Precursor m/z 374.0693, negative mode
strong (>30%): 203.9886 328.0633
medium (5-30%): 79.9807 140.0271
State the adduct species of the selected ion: [M+HCOO]-. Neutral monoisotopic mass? 329.0713. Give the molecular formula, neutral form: C12H16ClN5O2S. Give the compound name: 4-chloro-N-{[5-(dimethylamino)-4H-1,2,4-triazol-3-yl]methyl}-3-methylbenzene-1-sulfonamide. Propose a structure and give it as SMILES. Cc1cc(S(=O)(=O)NCc2nc(N(C)C)n[nH]2)ccc1Cl. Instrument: Orbitrap ID-X. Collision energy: merged NCE 15/20/60.
